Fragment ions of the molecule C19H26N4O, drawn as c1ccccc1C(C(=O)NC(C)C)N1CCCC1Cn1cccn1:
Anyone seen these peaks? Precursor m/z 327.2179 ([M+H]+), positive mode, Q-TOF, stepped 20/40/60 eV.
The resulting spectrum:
strong at m/z 327.218 259.181 106.065 172.113 148.113 240.150.
medium at m/z 79.054 84.081 91.054 170.097 118.066 188.107 229.170 130.066 144.080 200.107.
weak at m/z 112.076 176.108 77.039 185.108.
